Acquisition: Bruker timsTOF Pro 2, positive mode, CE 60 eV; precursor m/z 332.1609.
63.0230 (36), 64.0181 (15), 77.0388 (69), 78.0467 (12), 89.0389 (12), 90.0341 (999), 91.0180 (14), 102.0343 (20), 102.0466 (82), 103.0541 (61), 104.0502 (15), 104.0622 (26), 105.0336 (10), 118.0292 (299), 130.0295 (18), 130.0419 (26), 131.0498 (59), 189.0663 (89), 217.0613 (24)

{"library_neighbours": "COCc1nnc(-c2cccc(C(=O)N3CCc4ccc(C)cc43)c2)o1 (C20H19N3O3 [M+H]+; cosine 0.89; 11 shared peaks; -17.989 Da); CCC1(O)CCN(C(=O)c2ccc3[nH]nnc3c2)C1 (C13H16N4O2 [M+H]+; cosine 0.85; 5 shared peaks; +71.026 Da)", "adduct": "[M+H]+", "formula": "C17H21N3O4", "fragments": "189.0663 C10H9N2O2+; 118.0292 C7H4NO+; 90.0341 C6H4N+", "rdbe": "9", "groups": "amide; methoxy; benzene ring", "smiles": "c1(C(=O)N2CCOCC(C)C2)cccc(-c2nnc(COC)o2)c1", "name": "4-{3-[5-(methoxymethyl)-1,3,4-oxadiazol-2-yl]benzoyl}-6-methyl-1,4-oxazepane"}
